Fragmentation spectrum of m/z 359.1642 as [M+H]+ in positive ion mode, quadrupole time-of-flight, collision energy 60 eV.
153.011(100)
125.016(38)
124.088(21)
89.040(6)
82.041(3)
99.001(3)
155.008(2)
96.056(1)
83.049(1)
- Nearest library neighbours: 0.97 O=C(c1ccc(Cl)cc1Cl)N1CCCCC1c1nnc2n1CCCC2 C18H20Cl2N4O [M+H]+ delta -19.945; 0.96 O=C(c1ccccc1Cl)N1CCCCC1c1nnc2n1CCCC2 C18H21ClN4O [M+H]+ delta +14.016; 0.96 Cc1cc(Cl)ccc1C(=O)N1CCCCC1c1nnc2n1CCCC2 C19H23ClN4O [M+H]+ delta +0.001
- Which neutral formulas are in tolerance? C16H23F5O3 (+0.5 ppm), C19H23ClN4O (+2.5 ppm), C15H29F2O3PS (+7.3 ppm), C20H18N6O (+7.6 ppm), C12H19F5N6O (+8.0 ppm); 73 CHNOPSFCl formulas within 10 ppm
- Top-ranked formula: C19H23ClN4O
- Major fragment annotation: 153.011 C8H6ClO+, 125.016 C7H6Cl+, 124.088 C6H10N3+, 89.040 C7H5+
- What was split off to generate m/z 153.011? C11H18N4
- Predicted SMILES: Cc1ccc(C(=O)N2CCCCC2c2nnc3n2CCCC3)c(Cl)c1
